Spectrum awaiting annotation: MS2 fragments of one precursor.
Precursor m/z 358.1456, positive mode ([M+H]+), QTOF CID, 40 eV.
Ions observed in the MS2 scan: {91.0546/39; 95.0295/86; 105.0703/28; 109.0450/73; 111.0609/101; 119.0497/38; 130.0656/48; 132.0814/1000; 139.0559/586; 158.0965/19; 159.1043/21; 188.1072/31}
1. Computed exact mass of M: 357.1376
2. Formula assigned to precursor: C20H21FNO4+
3. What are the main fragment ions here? 188.1072 C12H14NO+; 139.0559 C8H8FO+; 130.0656 C9H8N+; 119.0497 C8H7O+; 111.0609 C7H8F+; 109.0450 C7H6F+; 95.0295 C6H4F+; 91.0546 C7H7+
4. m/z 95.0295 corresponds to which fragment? C6H4F+
5. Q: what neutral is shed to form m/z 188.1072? C8H7FO3
6. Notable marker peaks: 109.0450 = fluorobenzyl; 91.0546 = benzyl/tropylium
7. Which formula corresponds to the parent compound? C20H20FNO4
8. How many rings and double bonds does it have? 11
9. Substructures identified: ester, amide, methoxy, benzene ring, aryl fluoride
10. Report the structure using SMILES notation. COC(=O)C1c2ccccc2CCN1C(=O)C(C)Oc1cccc(F)c1
